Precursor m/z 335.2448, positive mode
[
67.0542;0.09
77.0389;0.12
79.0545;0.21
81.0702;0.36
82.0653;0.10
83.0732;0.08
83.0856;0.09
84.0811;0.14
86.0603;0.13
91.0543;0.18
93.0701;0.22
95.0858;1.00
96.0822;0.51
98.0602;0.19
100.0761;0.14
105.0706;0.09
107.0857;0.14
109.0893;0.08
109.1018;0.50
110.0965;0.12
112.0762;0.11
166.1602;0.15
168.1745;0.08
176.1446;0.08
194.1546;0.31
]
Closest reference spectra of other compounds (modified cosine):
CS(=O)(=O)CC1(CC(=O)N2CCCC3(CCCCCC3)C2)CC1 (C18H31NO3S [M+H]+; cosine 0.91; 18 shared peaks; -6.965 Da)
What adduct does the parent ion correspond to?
[M+H]+
Which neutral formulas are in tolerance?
C15H31FN4O3 (-1.5 ppm), C18H30N4O2 (+1.9 ppm), C14H26N10 (+10.0 ppm); 13 CHNOPSFCl formulas within 10 ppm
So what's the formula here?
C18H30N4O2
PRECURSOR_FORMULA:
C18H31N4O2+
Interpreted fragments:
109.1018 C8H13+; 96.0822 C6H10N+; 95.0858 C7H11+
Do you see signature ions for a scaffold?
84.0811 = tetrahydropyridinium (piperidine type)
Predicted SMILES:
Cc1noc(CCCNC(=O)N2CCCC3(CCCCCC3)C2)n1
Compound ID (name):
N-[3-(3-methyl-1,2,4-oxadiazol-5-yl)propyl]-2-azaspiro[5.6]dodecane-2-carboxamide
MS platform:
Bruker timsTOF Pro 2
Collision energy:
60 eV
CCS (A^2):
184.7
